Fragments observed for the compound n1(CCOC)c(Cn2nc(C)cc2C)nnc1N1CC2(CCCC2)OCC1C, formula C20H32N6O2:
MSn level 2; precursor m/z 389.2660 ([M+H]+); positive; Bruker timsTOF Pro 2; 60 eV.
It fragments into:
79.0545 56
81.0451 15
81.0702 66
97.0512 48
97.0765 100
98.0593 16
109.0765 98
111.0669 31
123.0669 44
123.0925 18
124.0743 16
125.0811 43
137.0827 32
155.0932 47
177.1128 18
219.1355 19
